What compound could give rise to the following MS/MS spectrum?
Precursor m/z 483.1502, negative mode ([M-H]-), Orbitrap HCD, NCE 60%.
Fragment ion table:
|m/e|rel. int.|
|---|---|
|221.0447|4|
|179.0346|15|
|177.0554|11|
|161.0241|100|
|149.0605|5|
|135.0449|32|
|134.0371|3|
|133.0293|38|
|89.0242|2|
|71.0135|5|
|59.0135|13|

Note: [M-H]- assumed; M = 483.1502 + 1.0073 = 484.1575 Da.
For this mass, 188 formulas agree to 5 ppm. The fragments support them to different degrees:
C22H27F2N2O6P 0.0 ppm, 100%
C20H30F2O9S -0.8 ppm, 100%
C16H21FN10O7 -0.8 ppm, 100%
C16H29N4O11P +0.9 ppm, 100%
C22H28O12 -1.2 ppm, 100%
Tie-break: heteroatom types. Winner C22H28O12 (-1.2 ppm, RDBE 9); runner-up C20H30F2O9S needs more element kinds.
Fragment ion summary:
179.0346 C9H7O4-, loss of C13H20O8; caffeate
177.0554 C10H9O3-, loss of C12H18O9
161.0241 C9H5O3-, loss of C13H22O9
149.0605 C9H9O2-, loss of C13H18O10
135.0449 C8H7O2-, loss of C14H20O10
133.0293 C8H5O2-, loss of C14H22O10
59.0135 C2H3O2-, loss of C20H24O10; acetate or sugar cross-ring ion
Candidate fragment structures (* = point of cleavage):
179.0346 *OC(=O)C=Cc1ccc(O)c(O)c1
161.0241 *C(=O)C=Cc1ccc(O)c(O)c1
135.0449 *C=Cc1ccc(O)c(O)c1
133.0293 *C=Cc1ccc(O)c(O)c1
Structure: CC(COC1OC(COC(=O)C=Cc2ccc(O)c(O)c2)C(O)C(O)C1O)C1(O)COC(=O)C1 (C22H28O12).
